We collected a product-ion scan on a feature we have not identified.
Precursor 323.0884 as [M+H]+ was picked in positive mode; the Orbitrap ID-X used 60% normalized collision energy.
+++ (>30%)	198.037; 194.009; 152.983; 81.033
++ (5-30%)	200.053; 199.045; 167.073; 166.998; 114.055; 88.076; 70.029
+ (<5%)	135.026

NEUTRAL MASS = 322.0810
PRECURSOR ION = C15H19N2O2S2+
FRAGMENTS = 194.009 C9H8NS2+, 88.076 C4H10NO+, 81.033 C5H5O+
FORMULA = C15H18N2O2S2
RDBE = 8
GROUPS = amide, morpholine, thiophene, thiazole
SMILES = Cc1nc(-c2cccs2)c(CCC(=O)N2CCOCC2)s1
